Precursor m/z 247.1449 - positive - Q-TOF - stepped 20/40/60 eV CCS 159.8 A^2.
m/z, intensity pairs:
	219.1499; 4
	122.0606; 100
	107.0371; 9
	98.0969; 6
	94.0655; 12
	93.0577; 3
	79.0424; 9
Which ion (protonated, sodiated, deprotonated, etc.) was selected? [M+H-NH3]+. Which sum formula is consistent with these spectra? C14H21N3O2. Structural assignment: C(C)c1[nH]ccc1C(=O)NC1(C(N)=O)CCCCC1.
